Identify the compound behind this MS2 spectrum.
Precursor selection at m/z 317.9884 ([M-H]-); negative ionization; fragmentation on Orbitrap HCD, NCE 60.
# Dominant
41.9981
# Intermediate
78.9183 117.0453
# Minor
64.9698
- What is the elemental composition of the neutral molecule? C13H10BrN3O2
- Title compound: 5-BROMO-N-[(1H-INDAZOL-3-YL)METHYL]FURAN-2-CARBOXAMIDE
- Proposed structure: O=C(NCc1[nH]nc2ccccc12)c1ccc(Br)o1
